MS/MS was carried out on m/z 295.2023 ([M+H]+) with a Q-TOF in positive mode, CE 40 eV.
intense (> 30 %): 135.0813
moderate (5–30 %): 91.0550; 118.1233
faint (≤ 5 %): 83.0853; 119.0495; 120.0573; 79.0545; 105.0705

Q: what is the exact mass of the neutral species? 294.1943
Candidate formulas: C9H26N8OS (0.0 ppm), C16H26N2O3 (+2.3 ppm), C11H27ClN6O (+5.2 ppm); 13 CHNOPSFCl formulas within 10 ppm
Which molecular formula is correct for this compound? C16H26N2O3
Index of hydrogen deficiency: 5
Structure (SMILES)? COc1ccc(CNC(=O)NC(CO)CC(C)C)cc1C
